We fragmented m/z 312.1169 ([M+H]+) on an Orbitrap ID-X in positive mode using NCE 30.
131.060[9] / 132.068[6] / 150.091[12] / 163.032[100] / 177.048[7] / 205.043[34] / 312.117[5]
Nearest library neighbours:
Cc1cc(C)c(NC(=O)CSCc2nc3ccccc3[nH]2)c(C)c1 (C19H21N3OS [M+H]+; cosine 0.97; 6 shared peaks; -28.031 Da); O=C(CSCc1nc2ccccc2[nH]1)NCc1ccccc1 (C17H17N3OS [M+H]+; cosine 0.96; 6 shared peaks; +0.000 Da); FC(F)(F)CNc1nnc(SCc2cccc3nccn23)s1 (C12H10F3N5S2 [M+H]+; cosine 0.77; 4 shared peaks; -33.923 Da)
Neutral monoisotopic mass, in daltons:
311.1092
Composition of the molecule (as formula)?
C17H17N3OS
Can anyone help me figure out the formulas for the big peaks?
205.043 C10H9N2OS+, 163.032 C8H7N2S+, 150.091 C9H12NO+
What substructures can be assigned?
amide, thioether, benzene ring, imidazole
Proposed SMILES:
Cc1ccc(NC(=O)CSCc2nc3ccccc3[nH]2)cc1
